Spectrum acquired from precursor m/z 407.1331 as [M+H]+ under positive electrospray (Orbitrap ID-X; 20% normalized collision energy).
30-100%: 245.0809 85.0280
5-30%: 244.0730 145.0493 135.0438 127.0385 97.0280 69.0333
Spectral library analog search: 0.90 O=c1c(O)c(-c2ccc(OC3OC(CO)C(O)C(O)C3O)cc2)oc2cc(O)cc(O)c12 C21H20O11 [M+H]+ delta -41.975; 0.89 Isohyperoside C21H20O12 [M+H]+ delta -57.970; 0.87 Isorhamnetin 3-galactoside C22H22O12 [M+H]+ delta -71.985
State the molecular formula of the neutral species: C20H22O9
Assign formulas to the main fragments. 245.0809 C14H13O4+; 127.0385 C6H7O3+; 85.0280 C4H5O2+
Losses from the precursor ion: C6H10O5 (an anhydrohexose) to 245.0809
Biosynthetic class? Shikimates and Phenylpropanoids > Stilbenoids
Elucidated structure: OCC1OC(Oc2cc(O)cc(C=Cc3ccc(O)c(O)c3)c2)C(O)C(O)C1O
Molecule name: Astringin
